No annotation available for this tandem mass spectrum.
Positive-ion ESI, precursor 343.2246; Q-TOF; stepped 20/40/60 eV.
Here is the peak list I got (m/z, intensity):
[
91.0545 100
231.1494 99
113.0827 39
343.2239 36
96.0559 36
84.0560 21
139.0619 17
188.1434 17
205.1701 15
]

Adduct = [M+H]+
Neutral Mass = 342.2168
Precursor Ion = C18H27N6O+
Fragments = 231.1494 C14H19N2O+; 113.0827 C4H9N4+; 91.0545 C7H7+
Diagnostic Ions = 91.0545 = benzyl/tropylium
Formula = C18H26N6O
Rdbe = 9
Groups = tertiary amine, urea, benzene ring, piperidine
Smiles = O=C(NCc1ncnn1C)NC1CCN(Cc2ccccc2)CC1C
